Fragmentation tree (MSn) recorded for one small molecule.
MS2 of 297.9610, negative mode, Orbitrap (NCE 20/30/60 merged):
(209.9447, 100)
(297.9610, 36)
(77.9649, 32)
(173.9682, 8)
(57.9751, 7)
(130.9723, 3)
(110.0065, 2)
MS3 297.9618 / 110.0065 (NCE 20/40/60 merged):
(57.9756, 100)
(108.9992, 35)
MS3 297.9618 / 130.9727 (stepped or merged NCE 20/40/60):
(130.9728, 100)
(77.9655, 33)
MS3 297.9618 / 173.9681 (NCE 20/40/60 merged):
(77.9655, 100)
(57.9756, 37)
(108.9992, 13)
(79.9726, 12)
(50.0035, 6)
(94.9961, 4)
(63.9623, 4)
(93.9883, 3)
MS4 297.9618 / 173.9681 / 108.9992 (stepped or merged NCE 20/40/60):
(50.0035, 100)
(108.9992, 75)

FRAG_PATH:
C8H9ClNO5S2-, minus C3H5NO5S gives C5H4ClS-
C8H9ClNO5S2-, minus C3H5ClO3 gives C5H4NO2S2-
1. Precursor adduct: [M-H]-
2. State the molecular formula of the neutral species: C8H10ClNO5S2
3. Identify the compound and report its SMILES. Cc1cc(S(=O)(=O)NCC(O)C(=O)O)sc1Cl
